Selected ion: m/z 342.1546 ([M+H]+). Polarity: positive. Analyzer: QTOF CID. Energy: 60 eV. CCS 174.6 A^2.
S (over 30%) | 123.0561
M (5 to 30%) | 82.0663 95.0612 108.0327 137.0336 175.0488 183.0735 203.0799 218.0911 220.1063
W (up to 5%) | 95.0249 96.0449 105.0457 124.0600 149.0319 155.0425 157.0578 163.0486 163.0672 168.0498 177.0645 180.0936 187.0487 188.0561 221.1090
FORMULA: C15H18F3N5O
SMILES: CCc1[nH]ncc1C(=O)N1CCC(c2ncc(C(F)(F)F)[nH]2)CC1
